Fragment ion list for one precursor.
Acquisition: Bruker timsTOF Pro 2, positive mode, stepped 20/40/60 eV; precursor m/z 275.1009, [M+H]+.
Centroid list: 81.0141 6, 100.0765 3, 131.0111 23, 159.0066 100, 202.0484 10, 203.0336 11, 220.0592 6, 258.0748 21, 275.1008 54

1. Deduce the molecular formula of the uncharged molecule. C12H13F3N2O2
2. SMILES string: NCC1CN(C(=O)c2c(F)cc(F)cc2F)CCO1
